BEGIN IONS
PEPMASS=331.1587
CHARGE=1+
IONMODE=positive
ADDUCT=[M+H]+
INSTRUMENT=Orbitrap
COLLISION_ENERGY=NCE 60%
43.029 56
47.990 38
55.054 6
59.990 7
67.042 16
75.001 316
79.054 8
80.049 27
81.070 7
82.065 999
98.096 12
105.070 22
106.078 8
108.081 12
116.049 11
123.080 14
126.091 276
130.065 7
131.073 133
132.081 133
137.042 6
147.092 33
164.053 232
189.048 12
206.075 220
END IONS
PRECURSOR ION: C17H23N4OS+
FORMULA: C17H22N4OS
RDBE: 9
GROUPS: amide, secondary amine, benzene ring, pyrrolidine
SMILES: Cc1cc(C)cc(-c2nnc(NC(=O)CCC3CCNC3)s2)c1
